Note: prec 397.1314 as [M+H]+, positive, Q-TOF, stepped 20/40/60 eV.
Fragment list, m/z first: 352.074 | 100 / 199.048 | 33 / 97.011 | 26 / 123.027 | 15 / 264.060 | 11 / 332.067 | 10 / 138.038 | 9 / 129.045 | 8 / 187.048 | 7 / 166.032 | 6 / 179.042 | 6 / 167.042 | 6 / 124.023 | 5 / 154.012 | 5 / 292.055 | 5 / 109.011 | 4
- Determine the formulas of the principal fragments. 352.074 C16H13F3N3OS+; 332.067 C16H12F2N3OS+; 199.048 C9H6F3N2+; 138.038 C7H8NS+; 123.027 C7H7S+
- MolecularFormula: C18H19F3N4OS
- Which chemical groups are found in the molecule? amide; tertiary amine; benzene ring; thiophene; imidazole; trifluoromethyl
- What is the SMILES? CN(C)C(CNC(=O)Cn1c(C(F)(F)F)nc2ccccc21)c1cccs1
